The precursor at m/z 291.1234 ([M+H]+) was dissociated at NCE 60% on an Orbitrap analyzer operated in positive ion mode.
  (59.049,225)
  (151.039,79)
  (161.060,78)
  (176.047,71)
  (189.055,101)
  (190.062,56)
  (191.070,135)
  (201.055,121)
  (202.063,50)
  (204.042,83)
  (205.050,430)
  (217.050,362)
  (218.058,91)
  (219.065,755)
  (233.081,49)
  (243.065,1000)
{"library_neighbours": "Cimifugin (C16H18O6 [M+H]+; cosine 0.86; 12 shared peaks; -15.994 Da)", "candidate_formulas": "C17H14N4O (-2.2 ppm), C16H18O5 (+2.4 ppm), C14H20F2O2S (+3.2 ppm), C11H19ClF4N2 (-4.0 ppm), C14H23FOS2 (-4.5 ppm); 16 CHNOPSFCl formulas within 5 ppm", "formula": "C16H18O5", "fragments": "243.065 C14H11O4+, 219.065 C12H11O4+, 205.050 C11H9O4+", "class": "Organoheterocyclic compounds / Benzopyrans", "np_class": "Polyketides / Chromanes", "name": "5-O-Methylvisamminol", "smiles": "COc1c2c(cc3oc(C)cc(=O)c13)OC(C(C)(C)O)C2", "reported_from": "Saposhnikovia divaricata"}
